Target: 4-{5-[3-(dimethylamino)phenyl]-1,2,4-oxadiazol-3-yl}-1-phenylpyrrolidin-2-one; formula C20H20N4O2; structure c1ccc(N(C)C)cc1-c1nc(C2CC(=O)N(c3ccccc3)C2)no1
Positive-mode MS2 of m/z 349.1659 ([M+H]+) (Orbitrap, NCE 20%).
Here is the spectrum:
{"mzs": [148.075,349.165,244.108,106.065,216.113,232.097,307.155,160.075,289.145,87.091,120.081,299.139,331.156,229.084], "intensities": [1.00,0.88,0.59,0.41,0.36,0.19,0.15,0.11,0.08,0.06,0.03,0.02,0.02,0.02]}
